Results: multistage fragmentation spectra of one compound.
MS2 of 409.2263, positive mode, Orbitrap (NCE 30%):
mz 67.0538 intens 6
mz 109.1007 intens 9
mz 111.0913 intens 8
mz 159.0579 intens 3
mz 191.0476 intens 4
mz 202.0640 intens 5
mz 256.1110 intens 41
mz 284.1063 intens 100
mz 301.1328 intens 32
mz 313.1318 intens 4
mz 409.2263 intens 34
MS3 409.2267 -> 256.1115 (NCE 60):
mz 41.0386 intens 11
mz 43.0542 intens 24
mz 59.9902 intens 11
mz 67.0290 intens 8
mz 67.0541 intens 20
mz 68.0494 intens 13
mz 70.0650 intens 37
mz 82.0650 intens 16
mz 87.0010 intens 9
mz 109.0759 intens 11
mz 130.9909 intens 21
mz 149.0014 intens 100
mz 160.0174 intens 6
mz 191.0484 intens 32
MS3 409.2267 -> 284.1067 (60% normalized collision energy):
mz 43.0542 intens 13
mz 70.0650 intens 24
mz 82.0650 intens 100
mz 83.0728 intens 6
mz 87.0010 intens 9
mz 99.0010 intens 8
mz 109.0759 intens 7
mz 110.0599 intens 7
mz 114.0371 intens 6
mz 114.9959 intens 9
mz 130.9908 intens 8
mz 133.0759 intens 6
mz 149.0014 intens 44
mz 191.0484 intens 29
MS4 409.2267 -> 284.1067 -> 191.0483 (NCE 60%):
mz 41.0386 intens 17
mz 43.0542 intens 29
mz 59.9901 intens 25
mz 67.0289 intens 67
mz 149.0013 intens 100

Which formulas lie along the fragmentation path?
C20H33N4O3S+ -(C9H15NO)-> C11H18N3O2S+
C20H33N4O3S+ -(C8H15N)-> C12H18N3O3S+ -(C6H7N)-> C6H11N2O3S+
{"adduct": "[M+H]+", "formula": "C20H32N4O3S", "name": "N-[2-(CYCLOHEX-1-EN-1-YL)ETHYL]-1-{[1-(PROPAN-2-YL)-1H-IMIDAZOL-4-YL]SULFONYL}PIPERIDINE-4-CARBOXAMIDE", "smiles": "CC(C)n1cnc(S(=O)(=O)N2CCC(C(=O)NCCC3=CCCCC3)CC2)c1"}
